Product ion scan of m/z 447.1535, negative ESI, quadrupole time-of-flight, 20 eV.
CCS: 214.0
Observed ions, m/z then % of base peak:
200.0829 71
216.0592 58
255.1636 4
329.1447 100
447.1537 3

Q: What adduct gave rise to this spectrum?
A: [M-H]-
Q: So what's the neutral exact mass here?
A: 448.1603
Q: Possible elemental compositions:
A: C21H28N4O3S2 (+1.1 ppm), C18H29FN4O4S2 (-1.4 ppm), C18H32ClF3N2OS2 (+2.5 ppm), C22H29N2O4PS (+4.9 ppm); 242 CHNOPSFCl formulas within 10 ppm
Q: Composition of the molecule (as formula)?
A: C21H28N4O3S2
Q: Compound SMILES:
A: CC(C)CN(C(=O)CSc1nc(C2CC2)n(-c2ccccc2)n1)C1CCS(=O)(=O)C1
